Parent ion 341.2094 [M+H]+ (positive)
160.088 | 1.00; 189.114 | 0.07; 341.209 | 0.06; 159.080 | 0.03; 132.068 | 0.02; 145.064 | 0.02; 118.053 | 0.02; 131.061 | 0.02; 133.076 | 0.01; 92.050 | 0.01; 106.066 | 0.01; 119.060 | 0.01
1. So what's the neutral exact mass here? 340.2012
2. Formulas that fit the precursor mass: C20H27F3O (+2.1 ppm), C18H24N6O (+2.8 ppm), C22H28O3 (-5.1 ppm), C17H31F3OS (-7.8 ppm); 33 CHNOPSFCl formulas within 10 ppm
3. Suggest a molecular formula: C18H24N6O
4. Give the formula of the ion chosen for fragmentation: C18H25N6O+
5. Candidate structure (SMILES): c12cc(CNCC3CCCOC3c3ccn[nH]3)cnc1n(C)nc2C
6. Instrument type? Bruker timsTOF Pro 2
7. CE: 20/40/60 eV combined
8. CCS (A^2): 186.5
